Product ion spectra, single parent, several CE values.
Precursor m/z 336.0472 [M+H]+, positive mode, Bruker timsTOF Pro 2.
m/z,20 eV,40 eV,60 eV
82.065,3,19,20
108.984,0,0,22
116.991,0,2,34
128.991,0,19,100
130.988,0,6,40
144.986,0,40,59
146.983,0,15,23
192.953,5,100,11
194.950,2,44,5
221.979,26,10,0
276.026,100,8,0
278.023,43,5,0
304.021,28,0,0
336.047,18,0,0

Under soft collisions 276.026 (C11H12ClFNO2S+) leads; under hard collisions 128.991 (C6H3ClF+) leads.
fragments: 304.021 C12H12ClFNO3S+; 276.026 C11H12ClFNO2S+; 221.979 C7H6ClFNO2S+; 192.953 C6H3ClFO2S+; 128.991 C6H3ClF+; 108.984 C6H2Cl+; 82.065 C5H8N+
formula: C13H15ClFNO4S
smiles: Clc1ccc(S(=O)(=O)N2CCC(C(=O)OC)CC2)c(F)c1
name: methyl 1-(4-chloro-2-fluorobenzenesulfonyl)piperidine-4-carboxylate
